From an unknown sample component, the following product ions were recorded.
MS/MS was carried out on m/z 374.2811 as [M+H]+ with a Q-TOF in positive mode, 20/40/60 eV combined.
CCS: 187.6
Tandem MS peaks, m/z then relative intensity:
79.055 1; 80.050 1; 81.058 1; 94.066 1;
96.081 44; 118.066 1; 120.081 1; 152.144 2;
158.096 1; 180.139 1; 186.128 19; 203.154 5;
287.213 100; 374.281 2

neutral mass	373.2729
precursor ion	C22H36N3O2+
fragments	287.213 C18H27N2O+, 203.154 C13H19N2+, 186.128 C13H16N+, 96.081 C6H10N+
neutral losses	C4H9NO (morpholine) to 287.213
formula	C22H35N3O2
rdbe	7
groups	amide; tertiary amine; aniline nitrogen; benzene ring; piperidine; morpholine
smiles	CC(C)CC(=O)N1CCC(CNc2ccccc2CN2CCOCC2)CC1
